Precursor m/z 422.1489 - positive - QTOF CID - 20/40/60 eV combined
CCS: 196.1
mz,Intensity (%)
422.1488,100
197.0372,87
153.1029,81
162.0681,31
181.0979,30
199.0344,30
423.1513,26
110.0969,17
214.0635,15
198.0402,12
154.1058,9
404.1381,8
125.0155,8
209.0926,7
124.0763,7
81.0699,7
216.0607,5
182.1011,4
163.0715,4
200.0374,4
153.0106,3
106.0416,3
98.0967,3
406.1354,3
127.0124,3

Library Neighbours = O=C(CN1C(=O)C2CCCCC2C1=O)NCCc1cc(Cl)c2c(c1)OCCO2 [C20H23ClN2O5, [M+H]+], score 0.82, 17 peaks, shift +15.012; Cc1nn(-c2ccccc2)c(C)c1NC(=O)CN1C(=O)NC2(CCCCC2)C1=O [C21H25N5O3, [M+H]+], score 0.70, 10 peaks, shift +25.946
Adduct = [M+H]+
Neutral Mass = 421.1404
Formula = C20H24ClN3O5
Precursor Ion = C20H25ClN3O5+
Smiles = O=C(CN1C(=O)NC2(CCCCC2)C1=O)NCCc1cc(Cl)c2c(c1)OCCO2
